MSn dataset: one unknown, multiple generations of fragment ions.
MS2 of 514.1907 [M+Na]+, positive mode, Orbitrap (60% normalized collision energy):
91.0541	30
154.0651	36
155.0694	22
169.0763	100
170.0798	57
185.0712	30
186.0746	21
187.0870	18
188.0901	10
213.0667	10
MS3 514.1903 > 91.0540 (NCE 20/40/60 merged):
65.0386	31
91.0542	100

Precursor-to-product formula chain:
C22H29N5NaO8+ -(C15H22N5NaO8)-> C7H7+
formula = C22H29N5O8
smiles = CCOC(=O)C=CC(=O)N(CC(N)=O)NC(=O)C(C)NC(=O)C(C)NC(=O)OCc1ccccc1
